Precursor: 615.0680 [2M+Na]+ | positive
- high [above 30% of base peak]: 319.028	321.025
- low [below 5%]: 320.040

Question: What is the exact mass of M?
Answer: 296.0386
Question: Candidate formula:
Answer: C13H13ClN2O2S
Question: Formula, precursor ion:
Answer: C26H26Cl2N4NaO4S2+
Question: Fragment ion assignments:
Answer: 319.028 C13H13ClN2NaO2S+
Question: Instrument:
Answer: Bruker timsTOF Pro 2
Question: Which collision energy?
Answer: 20/40/60 eV combined
